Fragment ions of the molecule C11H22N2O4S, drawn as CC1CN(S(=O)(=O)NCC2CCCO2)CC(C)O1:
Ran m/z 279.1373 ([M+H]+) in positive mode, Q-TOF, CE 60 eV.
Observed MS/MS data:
| m/z | rel. int. | ion |
|---|---|---|
| 67.055 | 6 | C5H7+ |
| 68.049 | 16 | C4H6N+ |
| 70.065 | 38 | C4H8N+ |
| 79.054 | 8 | C6H7+ |
| 80.049 | 13 | C5H6N+ |
| 81.057 | 5 | C5H7N+ |
| 82.065 | 12 | C5H8N+ |
| 84.080 | 19 | C5H10N+ |
| 94.065 | 6 | C6H8N+ |
| 98.097 | 100 | C6H12N+ |
| 116.107 | 15 | C6H14NO+ |
Collision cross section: 157.2
